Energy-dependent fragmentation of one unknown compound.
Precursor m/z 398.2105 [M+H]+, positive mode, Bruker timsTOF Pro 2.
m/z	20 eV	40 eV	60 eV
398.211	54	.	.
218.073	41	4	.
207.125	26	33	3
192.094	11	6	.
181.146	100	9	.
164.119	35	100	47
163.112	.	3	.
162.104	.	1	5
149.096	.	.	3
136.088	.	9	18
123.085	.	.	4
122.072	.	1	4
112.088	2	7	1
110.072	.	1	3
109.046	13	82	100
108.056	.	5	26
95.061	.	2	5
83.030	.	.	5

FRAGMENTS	218.073 C11H9FN3O+; 207.125 C10H15N4O+; 192.094 C10H11FN3+; 109.046 C7H6F+
FORMULA	C20H24FN7O
SMILES	Cn1cc(N2CCCC(NC(=O)Nc3ccnn3Cc3ccc(F)cc3)C2)cn1
